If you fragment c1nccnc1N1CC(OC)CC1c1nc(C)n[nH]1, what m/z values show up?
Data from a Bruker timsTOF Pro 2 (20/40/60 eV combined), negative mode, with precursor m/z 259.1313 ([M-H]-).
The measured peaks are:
94.0417 (100), 95.0505 (2), 108.0561 (5), 120.0571 (17), 122.0721 (5), 132.0571 (5), 137.0591 (9), 152.0832 (26), 164.0823 (3), 227.1050 (51), 259.1314 (81)
